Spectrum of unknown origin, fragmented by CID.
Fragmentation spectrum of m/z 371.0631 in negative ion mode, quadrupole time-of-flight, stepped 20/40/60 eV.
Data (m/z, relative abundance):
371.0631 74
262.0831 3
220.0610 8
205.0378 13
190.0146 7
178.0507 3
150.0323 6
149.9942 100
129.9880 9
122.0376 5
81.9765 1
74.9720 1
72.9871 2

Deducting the [M-H]- adduct from the precursor gives 371.0631 + 1.0073 = 372.0704 Da.
The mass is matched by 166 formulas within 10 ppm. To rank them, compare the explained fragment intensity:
C14H14F2N4O4S 0.0 ppm, 100%
C12H16F4N4OS2 +0.6 ppm, 100%
C10H13FN10OS2 +1.2 ppm, 100%
Equal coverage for C14H14F2N4O4S and C12H16F4N4OS2 in the MS/MS; the formula we report is C14H14F2N4O4S (0.0 ppm, RDBE 9).
Fragment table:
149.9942 C3H2F2N3S-, loss of C11H11NO4
129.9880 C3HFN3S-, loss of C11H12FNO4
Everything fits COc1ccc(C(=O)NCC(=O)Nc2nnc(C(F)F)s2)cc1OC, a C14H14F2N4O4S molecule.
